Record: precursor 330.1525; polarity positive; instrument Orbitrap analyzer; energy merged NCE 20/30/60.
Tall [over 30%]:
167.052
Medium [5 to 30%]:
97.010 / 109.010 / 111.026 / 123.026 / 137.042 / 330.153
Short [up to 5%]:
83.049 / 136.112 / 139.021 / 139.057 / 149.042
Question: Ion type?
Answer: [M+H]+
Question: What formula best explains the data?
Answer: C19H23NO2S
Question: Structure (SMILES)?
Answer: Cc1cc(C)c(NC(=O)C2(c3cccs3)CCOCC2)c(C)c1
